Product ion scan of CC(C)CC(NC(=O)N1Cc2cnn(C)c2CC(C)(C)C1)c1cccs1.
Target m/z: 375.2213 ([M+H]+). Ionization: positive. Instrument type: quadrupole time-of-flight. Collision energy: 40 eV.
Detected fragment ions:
* 109.0762 -> 100 C6H9N2+;
* 97.0108 -> 97 C5H5S+;
* 180.1497 -> 17 C10H18N3+;
* 206.1289 -> 14 C11H16N3O+;
* 137.1075 -> 8 C8H13N2+;
* 163.1230 -> 8 C10H15N2+;
* 151.1233 -> 5 C9H15N2+
